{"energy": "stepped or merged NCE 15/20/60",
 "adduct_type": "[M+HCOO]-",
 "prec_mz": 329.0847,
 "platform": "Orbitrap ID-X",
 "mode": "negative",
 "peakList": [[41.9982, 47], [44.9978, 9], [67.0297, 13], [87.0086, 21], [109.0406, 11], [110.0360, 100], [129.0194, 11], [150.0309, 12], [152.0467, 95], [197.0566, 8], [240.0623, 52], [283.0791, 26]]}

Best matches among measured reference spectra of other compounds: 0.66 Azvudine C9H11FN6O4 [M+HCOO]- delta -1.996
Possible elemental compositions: C9H12N6O5 (-1.5 ppm), C14H14F2O4 (+1.7 ppm), C17H16O2S (-2.1 ppm), C15H10F2N4 (-3.0 ppm); 17 CHNOPSFCl formulas within 5 ppm
Formula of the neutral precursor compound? C9H12N6O5
Formula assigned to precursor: C10H13N6O7-
In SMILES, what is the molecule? [N-]=[N+]=NC1(CO)OC(n2ccc(N)nc2=O)C(O)C1O
Compound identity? 4'-Azidocytidine
